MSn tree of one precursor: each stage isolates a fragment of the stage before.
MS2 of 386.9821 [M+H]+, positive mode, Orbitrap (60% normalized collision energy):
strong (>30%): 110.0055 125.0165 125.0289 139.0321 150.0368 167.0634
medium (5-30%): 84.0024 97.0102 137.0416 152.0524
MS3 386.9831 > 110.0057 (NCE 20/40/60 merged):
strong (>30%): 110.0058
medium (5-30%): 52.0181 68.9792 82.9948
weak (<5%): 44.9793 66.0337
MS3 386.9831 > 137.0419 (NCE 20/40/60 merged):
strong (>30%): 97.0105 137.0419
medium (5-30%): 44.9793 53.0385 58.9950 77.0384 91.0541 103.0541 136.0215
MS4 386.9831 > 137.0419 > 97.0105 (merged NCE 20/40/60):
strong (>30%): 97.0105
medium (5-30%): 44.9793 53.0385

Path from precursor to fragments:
C14H16BrN2O2S2+ -(C9H12BrNO2S)-> C5H4NS+
C14H16BrN2O2S2+ -(C6H7BrN2O2S)-> C8H9S+ -(C3H4)-> C5H5S+
1. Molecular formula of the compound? C14H15BrN2O2S2
2. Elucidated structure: CC(C)C(=NNS(=O)(=O)c1ccc(Br)cc1)c1cccs1
